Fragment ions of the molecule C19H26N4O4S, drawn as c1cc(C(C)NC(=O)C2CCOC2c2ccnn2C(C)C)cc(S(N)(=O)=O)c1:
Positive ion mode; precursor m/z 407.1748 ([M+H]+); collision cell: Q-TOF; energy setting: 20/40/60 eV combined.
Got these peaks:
Intense (> 30 %): [407.1758 [C19H27N4O4S+],139.0875 [C7H11N2O+],121.0767 [C7H9N2+]]
Moderate (5–30 %): [365.1291 [C16H21N4O4S+],184.0440 [C8H10NO2S+],181.1346 [C10H17N2O+],165.0668 [C8H9N2O2+],119.0611 [C7H7N2+],94.0657 [C6H8N+]]
Faint (≤ 5 %): [147.0561 [C8H7N2O+],103.0550 [C8H7+],81.0454 [C4H5N2+]]
Ion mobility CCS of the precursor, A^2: 184.1
